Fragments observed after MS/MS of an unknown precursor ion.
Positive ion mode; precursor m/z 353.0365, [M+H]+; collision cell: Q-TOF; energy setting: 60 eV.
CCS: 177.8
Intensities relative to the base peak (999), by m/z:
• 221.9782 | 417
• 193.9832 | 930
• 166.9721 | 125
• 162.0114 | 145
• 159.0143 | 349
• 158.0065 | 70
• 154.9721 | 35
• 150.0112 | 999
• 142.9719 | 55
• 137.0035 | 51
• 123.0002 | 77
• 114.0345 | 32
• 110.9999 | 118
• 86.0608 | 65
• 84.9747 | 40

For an [M+H]+ ion, the uncharged species has mass 353.0365 - 1.0073 = 352.0292 Da.
Mass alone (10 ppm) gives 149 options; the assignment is C15H13ClN2O4S, error +2.2 ppm, RDBE 10.
MS2 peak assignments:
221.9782 C10H5ClNOS+, loss of C5H9NO3
193.9832 C9H5ClNS+, loss of C6H9NO4
158.0065 C9H4NS+, loss of C6H10ClNO4
110.9999 C6H4Cl+, loss of C9H10N2O4S
86.0608 C4H8NO+, loss of C11H6ClNO3S
Annotated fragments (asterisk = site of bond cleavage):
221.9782 *C(=O)c1csc(-c2ccc(Cl)cc2)n1
193.9832 *c1csc(-c2ccc(Cl)cc2)n1
158.0065 *c1ccc(-c2nc(*)cs2)cc1
110.9999 *c1ccc(Cl)cc1
Best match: 4-[2-(4-chlorophenyl)-1,3-thiazole-4-carbonyl]morpholine-3-carboxylic acid (C15H13ClN2O4S), SMILES O=C(O)C1COCCN1C(=O)c1csc(-c2ccc(Cl)cc2)n1
